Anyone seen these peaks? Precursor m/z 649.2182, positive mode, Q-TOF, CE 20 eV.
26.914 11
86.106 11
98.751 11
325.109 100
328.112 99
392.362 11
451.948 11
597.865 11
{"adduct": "[2M+H]+", "formula": "C16H18ClFN2O2"}
